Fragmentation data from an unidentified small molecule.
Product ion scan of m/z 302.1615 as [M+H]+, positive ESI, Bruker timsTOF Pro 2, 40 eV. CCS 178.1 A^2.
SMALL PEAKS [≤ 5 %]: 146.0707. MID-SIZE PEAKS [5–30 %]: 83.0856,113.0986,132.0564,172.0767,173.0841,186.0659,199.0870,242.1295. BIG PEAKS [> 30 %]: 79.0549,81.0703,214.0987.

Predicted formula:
C15H19N5O2
Output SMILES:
COCCC1(C(=O)Nc2ccc(-c3nnn[nH]3)cc2)CCC1
